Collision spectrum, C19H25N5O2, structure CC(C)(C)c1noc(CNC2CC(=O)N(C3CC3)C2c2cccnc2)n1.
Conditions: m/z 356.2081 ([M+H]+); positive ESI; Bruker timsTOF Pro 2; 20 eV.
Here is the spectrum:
{"masses": [127.0876, 159.0928, 173.0723, 173.1085, 188.1193, 201.1029, 230.1300, 356.2084],
 "heights": [0.03, 0.03, 0.03, 0.05, 0.06, 0.30, 0.74, 1.00]}
